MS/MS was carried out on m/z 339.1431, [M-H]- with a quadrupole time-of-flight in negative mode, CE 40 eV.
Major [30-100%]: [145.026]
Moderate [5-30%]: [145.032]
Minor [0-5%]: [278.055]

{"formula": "C16H19F3N4O", "smiles": "CC(NC(=O)NCCc1ccnn1C)c1ccc(C(F)(F)F)cc1", "name": "3-[2-(1-methyl-1H-pyrazol-5-yl)ethyl]-1-[(1R)-1-[4-(trifluoromethyl)phenyl]ethyl]urea"}
